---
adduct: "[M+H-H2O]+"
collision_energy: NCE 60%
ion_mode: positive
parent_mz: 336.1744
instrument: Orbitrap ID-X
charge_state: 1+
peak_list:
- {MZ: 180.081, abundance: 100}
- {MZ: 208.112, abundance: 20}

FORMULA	C25H23NO
SMILES	OC(c1ccc2ccccc2c1)(c1ccc2ccccc2c1)C1CCCN1
NAME	(R)-DI-2-NAPHTHYLPROLINOL
